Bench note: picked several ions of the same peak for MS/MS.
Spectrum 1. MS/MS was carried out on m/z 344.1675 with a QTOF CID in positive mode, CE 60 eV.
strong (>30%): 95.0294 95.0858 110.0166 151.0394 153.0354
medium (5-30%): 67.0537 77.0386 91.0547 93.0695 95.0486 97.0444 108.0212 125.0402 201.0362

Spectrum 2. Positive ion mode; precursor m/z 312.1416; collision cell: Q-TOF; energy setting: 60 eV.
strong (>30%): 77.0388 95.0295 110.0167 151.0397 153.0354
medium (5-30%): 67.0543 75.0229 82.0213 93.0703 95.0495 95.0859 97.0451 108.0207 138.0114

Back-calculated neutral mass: 343.1602 from 344.1675 as [M+H]+, 343.1605 from 312.1416 as [M+H-CH3OH]+.
What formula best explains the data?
C17H23F2NO4
Determine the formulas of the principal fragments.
from the [M+H-CH3OH]+ precursor, 151.0397 C8H7O3+; 95.0859 C7H11+; 95.0495 C6H7O+; 77.0388 C6H5+; 67.0543 C5H7+
Structure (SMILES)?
COc1ccc(C(=O)NCC2(OC)CCCCC2)c(OC(F)F)c1
